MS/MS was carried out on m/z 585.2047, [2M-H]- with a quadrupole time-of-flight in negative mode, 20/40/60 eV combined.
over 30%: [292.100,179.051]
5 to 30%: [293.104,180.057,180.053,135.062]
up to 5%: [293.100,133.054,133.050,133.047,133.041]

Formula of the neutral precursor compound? C15H16FNO4. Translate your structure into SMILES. c1(F)ccc(C2CC2C(=O)N2CCOCC2C(=O)O)cc1.
